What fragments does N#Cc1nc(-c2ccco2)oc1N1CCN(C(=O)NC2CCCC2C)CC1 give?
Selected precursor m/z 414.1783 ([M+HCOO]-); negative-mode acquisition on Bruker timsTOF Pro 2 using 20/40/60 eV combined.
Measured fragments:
161.0343, 26 [C8H5N2O2-] / 173.0227, 947 / 174.0357, 230 / 188.0368, 27 / 189.0694, 31 / 243.0889, 999 [C12H11N4O2-] / 368.1716, 842 [C19H22N5O3-]
CCS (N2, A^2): 206.7
